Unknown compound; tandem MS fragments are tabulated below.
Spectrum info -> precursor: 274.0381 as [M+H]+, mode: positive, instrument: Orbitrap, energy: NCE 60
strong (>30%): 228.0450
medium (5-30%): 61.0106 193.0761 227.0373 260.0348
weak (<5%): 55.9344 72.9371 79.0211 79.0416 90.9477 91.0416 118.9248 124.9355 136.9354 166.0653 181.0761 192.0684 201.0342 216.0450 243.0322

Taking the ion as [M+H]+, the neutral mass is 274.0381 - 1.0073 = 273.0308 Da.
Searched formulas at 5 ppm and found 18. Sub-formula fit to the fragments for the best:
C10H11NO6S +0.4 ppm, 76%
C13H8ClN3O2 +1.2 ppm, 87%
C8H13F2NO3S2 +1.2 ppm, 74%
C12H8N3O3P +1.8 ppm, 76%
With C13H8ClN3O2, the peak at m/z 193.0761 becomes C13H9N2+; with C10H11NO6S it stays unassigned.
Chosen: C13H8ClN3O2. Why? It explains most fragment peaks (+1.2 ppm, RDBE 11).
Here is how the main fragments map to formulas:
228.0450 C13H9ClN2+, loss of a nitro radical (NO2)
227.0373 C13H8ClN2+, loss of HNO2
193.0761 C13H9N2+, loss of ClNO2
192.0684 C13H8N2+, loss of ClHNO2
Candidate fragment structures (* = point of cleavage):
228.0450 *c1ccc2nc(-c3ccc(Cl)cc3)[nH]c2c1
227.0373 *c1ccc2nc(-c3ccc(Cl)cc3)[nH]c2c1
193.0761 *c1ccc(-c2nc3ccc(*)cc3[nH]2)cc1
192.0684 *c1ccc(-c2nc3ccc(*)cc3[nH]2)cc1
The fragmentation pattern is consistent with O=[N+]([O-])c1ccc2nc(-c3ccc(Cl)cc3)[nH]c2c1, formula C13H8ClN3O2.
